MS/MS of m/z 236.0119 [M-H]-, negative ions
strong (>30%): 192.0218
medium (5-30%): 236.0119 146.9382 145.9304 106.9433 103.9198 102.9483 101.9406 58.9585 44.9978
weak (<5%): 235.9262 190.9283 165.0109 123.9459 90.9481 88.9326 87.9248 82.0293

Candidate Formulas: C11H8ClNO3 (-0.4 ppm), C6H5F2N3O5 (-2.3 ppm), C7H9FNO5P (-4.5 ppm); 12 CHNOPSFCl formulas within 5 ppm
Formula: C11H8ClNO3
Smiles: Clc1cccc(-c2noc(C)c2C(=O)O)c1
Instrument: Orbitrap ID-X
Collision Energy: NCE 15/20/60 merged
